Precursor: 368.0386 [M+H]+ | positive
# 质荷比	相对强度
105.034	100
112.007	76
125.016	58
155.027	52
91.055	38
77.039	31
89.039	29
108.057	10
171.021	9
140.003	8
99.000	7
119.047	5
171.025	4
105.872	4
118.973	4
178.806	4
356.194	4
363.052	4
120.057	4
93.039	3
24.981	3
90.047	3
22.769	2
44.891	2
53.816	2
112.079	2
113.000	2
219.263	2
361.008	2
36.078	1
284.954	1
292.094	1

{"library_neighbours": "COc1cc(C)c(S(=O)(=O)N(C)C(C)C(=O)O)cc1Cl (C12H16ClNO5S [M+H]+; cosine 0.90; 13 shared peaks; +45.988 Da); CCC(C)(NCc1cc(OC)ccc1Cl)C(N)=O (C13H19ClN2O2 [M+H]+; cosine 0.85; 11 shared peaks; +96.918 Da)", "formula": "C13H18ClNO5S2", "diagnostic_ions": "125.016 = chlorobenzyl, 77.039 = phenyl", "rdbe": "5", "name": "5-chloro-N-[(1-methanesulfonylcyclopropyl)methyl]-4-methoxy-2-methylbenzene-1-sulfonamide", "smiles": "COc1cc(C)c(S(=O)(=O)NCC2(S(C)(=O)=O)CC2)cc1Cl", "instrument": "Bruker timsTOF Pro 2", "collision_energy": "60 eV", "ccs": "190.0"}
